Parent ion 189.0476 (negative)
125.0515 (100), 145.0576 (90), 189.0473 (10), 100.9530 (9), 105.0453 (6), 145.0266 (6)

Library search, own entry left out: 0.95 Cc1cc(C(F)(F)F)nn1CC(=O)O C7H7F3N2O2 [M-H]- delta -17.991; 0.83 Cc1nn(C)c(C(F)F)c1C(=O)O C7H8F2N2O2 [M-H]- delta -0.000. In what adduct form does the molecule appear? [M-H]-. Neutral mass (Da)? 190.0554. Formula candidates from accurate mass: C12H11Cl (-0.3 ppm), C7H8F2N2O2 (-2.7 ppm), C10H7FN2O (+3.3 ppm). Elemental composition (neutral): C7H8F2N2O2. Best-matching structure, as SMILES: Cc1cc(C(F)F)nn1CC(=O)O. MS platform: Orbitrap ID-X. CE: 20% (normalized).
